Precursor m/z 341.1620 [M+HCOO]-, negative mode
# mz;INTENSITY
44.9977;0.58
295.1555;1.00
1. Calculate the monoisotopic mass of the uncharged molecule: 296.1637
2. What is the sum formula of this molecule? C17H20N4O
3. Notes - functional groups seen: amide, benzene ring, piperidine, pyrimidine
4. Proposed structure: CC(=O)N1CCC(Nc2cc(-c3ccccc3)ncn2)CC1
5. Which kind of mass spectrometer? Orbitrap ID-X
6. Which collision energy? NCE 15%
